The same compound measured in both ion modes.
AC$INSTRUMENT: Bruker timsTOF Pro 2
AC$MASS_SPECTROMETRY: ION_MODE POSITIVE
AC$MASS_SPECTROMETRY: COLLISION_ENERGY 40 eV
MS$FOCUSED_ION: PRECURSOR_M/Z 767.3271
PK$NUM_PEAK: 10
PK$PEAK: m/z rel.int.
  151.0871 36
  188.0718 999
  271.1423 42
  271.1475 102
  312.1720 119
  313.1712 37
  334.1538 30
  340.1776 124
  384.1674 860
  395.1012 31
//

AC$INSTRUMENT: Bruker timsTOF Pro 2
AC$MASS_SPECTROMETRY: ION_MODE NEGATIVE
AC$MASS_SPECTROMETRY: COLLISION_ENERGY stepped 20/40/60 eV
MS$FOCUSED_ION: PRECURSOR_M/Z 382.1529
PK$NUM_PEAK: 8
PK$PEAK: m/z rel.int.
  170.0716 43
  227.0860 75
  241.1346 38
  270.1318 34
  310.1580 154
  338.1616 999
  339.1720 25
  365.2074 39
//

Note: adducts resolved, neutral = 383.1599 from 767.3271 as [2M+H]+, 383.1602 from 382.1529 as [M-H]-.
1. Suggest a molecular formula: C19H21N5O4
2. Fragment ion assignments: from the [M-H]- precursor, 338.1616 C18H20N5O2-, 241.1346 C15H17N2O-
3. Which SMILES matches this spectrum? O=C(O)c1cn(C2CCCN(C(=O)c3ccc(N4CCCC4=O)cc3)C2)nn1
